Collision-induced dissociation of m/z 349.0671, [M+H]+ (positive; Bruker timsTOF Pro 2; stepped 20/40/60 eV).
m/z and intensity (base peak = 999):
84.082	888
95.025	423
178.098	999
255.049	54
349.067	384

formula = C15H17BrN4O
smiles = O=C(c1cn[nH]c1)N1CCCC(Nc2cccc(Br)c2)C1
